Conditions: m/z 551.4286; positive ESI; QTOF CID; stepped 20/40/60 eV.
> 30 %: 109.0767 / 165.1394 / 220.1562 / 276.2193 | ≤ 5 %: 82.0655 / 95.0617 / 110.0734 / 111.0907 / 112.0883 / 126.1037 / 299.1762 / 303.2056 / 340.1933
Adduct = [2M+H]+
Formula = C15H25N5
Smiles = Cc1n[nH]cc1CNCc1c(C)nn(C(C)(C)C)c1C
